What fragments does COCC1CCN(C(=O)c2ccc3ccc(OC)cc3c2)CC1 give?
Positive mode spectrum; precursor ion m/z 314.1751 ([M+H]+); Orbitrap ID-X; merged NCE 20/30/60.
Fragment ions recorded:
128.0619 (23), 142.0412 (133), 157.0647 (195), 175.0754 (358), 185.0596 (999), 314.1754 (122)
